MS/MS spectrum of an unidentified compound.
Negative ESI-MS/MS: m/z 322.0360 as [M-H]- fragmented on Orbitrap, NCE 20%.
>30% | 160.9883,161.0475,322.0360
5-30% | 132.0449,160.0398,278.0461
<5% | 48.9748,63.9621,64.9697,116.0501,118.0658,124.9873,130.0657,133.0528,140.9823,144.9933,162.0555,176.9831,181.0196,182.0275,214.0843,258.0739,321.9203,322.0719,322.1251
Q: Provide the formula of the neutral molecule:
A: C12H12F3NO4S
Q: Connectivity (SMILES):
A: O=C(O)c1ccc2c(c1)CCN2S(=O)(=O)CCC(F)(F)F
